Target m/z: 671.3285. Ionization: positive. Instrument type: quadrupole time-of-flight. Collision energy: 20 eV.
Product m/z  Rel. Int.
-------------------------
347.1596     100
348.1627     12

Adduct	[2M+Na]+
Neutral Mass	324.1699
Formula	C17H20N6O
Precursor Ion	C34H40N12NaO2+
Fragments	347.1596 C17H20N6NaO+
